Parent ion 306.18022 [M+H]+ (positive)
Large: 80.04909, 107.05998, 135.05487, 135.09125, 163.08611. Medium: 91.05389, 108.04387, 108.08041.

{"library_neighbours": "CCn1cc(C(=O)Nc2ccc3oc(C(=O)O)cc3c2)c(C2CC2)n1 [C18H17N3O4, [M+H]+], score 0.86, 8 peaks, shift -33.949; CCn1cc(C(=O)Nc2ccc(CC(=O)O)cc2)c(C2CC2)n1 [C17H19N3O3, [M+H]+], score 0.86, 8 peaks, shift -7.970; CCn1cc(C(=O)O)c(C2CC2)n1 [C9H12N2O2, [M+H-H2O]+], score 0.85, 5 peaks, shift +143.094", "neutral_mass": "305.1739", "candidate_formulas": "C10H24N7O2P (+0.1 ppm), C16H26ClF2N (+2.5 ppm), C16H23N3O3 (-3.3 ppm); 8 CHNOPSFCl formulas within 5 ppm", "formula": "C16H23N3O3", "fragments": "135.05487 C7H7N2O+; 107.05998 C6H7N2+; 80.04909 C5H6N+", "groups": "carboxylic acid, amide, piperidine, pyrazole", "smiles": "CCn1cc(C(=O)N2CCCCC2CC(=O)O)c(C2CC2)n1", "instrument": "Orbitrap ID-X", "collision_energy": "60% (normalized)"}
